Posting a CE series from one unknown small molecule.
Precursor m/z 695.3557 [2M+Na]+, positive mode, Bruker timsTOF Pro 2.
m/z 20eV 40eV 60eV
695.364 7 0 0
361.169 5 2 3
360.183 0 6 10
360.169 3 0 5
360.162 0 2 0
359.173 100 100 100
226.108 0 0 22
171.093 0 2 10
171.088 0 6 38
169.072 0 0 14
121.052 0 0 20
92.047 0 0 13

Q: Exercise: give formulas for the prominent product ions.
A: 359.173 C21H24N2NaO2+, 171.093 C11H11N2+, 92.047 C4H7NNa+
Q: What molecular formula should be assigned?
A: C21H24N2O2
Q: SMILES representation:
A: CC(Oc1ccc2c(c1)CCC2)C(=O)N1CCCC1c1ccccn1
